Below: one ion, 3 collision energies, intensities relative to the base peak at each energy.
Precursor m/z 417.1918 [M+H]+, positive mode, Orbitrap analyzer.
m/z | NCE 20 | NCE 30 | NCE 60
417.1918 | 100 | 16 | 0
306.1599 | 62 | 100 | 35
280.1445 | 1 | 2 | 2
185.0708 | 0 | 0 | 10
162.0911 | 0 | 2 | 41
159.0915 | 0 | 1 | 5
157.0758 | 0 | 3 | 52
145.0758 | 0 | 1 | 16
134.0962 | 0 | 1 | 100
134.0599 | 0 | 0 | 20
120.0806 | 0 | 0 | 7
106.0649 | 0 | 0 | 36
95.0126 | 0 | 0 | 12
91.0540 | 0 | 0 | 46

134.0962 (C9H12N+) becomes the base peak at high energy, while 417.1918 (C24H25N4O3+) holds that role at low energy.
Question: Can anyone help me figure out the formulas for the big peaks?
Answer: 306.1599 C19H20N3O+; 185.0708 C11H9N2O+; 162.0911 C10H12NO+; 157.0758 C10H9N2+; 145.0758 C9H9N2+; 134.0962 C9H12N+; 134.0599 C8H8NO+; 106.0649 C7H8N+
Question: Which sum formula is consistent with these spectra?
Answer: C24H24N4O3
Question: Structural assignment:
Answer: c1ccccc1N(CC)C(=O)Cn1c(C(C)NC(=O)c2ccco2)nc2ccccc21
